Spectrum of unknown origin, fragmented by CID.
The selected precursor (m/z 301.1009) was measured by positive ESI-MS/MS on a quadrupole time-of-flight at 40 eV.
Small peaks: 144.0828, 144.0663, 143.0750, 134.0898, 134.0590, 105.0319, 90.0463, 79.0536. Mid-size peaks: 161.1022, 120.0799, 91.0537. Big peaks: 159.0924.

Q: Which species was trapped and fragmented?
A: [M+H]+
Q: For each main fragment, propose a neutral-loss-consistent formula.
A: 159.0924 C10H11N2+, 144.0663 C9H8N2+, 120.0799 C8H10N+, 91.0537 C7H7+, 90.0463 C7H6+, 79.0536 C6H7+
Q: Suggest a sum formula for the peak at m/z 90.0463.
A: C7H6+
Q: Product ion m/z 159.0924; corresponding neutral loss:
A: C6H6O2S
Q: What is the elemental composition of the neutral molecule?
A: C16H16N2O2S
Q: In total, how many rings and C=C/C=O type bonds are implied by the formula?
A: 10
Q: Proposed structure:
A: Cc1ccc(N(CCC#N)S(=O)(=O)c2ccccc2)cc1
Q: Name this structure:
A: N-(2-cyanoethyl)-N-(4-methylphenyl)benzenesulfonamide
